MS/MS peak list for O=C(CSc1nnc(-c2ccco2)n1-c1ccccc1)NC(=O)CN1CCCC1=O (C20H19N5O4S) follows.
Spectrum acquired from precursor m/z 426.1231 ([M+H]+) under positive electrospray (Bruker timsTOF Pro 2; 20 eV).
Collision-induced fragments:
**abundant, 30-100%** 284.050
**less abundant, 5-30%** 244.054 / 286.047 / 301.076 / 426.124
**low abundance, 0-5%** 126.055
CCS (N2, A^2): 193.9
